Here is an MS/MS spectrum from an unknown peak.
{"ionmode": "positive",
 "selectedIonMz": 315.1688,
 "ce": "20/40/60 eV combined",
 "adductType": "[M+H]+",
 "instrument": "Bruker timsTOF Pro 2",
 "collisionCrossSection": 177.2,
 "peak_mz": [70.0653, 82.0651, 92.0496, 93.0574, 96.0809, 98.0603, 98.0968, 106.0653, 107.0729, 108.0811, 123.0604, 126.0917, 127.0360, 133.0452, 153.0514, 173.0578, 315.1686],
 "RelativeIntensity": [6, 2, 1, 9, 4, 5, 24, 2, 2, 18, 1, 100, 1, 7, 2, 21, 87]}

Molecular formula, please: C16H21F3N2O
Structure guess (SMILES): Cc1cc(C(F)(F)F)ccc1CNC(=O)C1CCN(C)CC1
